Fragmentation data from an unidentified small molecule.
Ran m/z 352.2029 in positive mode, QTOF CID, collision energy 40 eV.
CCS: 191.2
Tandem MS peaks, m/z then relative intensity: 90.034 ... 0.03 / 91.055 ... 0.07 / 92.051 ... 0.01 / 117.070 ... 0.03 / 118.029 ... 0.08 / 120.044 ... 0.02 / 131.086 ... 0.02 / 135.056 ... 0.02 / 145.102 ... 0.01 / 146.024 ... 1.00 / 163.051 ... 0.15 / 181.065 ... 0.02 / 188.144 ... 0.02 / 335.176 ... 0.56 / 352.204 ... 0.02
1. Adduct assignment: [M+H]+
2. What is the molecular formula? C21H25N3O2
3. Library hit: {3-[4-(2-phenylethyl)piperidine-1-carbonyl]phenyl}urea
4. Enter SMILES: c1cccc(CCC2CCN(C(=O)c3cccc(NC(N)=O)c3)CC2)c1
